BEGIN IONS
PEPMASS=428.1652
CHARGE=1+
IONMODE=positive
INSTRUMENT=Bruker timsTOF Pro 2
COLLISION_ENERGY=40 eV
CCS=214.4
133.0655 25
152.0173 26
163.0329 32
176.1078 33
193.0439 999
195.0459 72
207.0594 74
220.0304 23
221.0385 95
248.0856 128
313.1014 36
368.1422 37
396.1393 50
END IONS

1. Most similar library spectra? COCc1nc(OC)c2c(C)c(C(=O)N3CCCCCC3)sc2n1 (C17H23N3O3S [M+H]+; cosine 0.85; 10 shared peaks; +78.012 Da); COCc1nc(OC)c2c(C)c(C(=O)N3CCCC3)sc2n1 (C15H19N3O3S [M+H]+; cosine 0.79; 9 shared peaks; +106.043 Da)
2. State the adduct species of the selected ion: [M+H]+
3. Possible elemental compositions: C11H28ClF2N7O4S (-0.2 ppm), C22H25N3O4S (+3.2 ppm), C22H25F4NOS (-3.2 ppm); 167 CHNOPSFCl formulas within 10 ppm
4. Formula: C22H25N3O4S
5. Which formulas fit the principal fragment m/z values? 396.1393 C21H22N3O3S+, 368.1422 C20H22N3O2S+, 248.0856 C12H14N3OS+, 207.0594 C10H11N2OS+, 193.0439 C9H9N2OS+
6. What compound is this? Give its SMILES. COCc1nc(OC)c2c(C)c(C(=O)N3CCC(c4ccc(O)cc4)CC3)sc2n1
